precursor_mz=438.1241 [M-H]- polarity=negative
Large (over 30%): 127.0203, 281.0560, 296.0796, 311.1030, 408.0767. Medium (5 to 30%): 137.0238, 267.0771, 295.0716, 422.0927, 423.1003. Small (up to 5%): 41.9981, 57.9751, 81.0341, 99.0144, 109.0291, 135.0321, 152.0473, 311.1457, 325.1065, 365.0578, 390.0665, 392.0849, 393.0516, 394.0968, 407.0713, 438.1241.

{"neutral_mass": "439.1314", "formula": "C21H21N5O4S", "precursor_ion": "C21H20N5O4S-", "rdbe": "14", "smiles": "CCc1nnc2sc(-c3ccc(NC(=O)c4cc(OC)c(OC)c(OC)c4)cc3)nn12", "name": "N-[4-(3-ethyl[1,2,4]triazolo[3,4-b][1,3,4]thiadiazol-6-yl)phenyl]-3,4,5-trimethoxybenzamide", "instrument": "Orbitrap ID-X", "collision_energy": "45% (normalized)"}
